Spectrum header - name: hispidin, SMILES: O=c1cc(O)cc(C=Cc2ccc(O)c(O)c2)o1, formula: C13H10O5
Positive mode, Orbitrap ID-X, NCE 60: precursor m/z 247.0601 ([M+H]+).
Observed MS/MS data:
MAJOR (over 30%): 68.9969,135.0440 [C8H7O2+],155.0490,159.0066
MODERATE (5 to 30%): 89.0384 [C7H5+],103.0540 [C8H7+],115.0541,117.0333 [C8H5O+],117.0697,127.0541,131.0490,145.0284,145.0648,163.0390,173.0599,183.0443 [C12H7O2+]
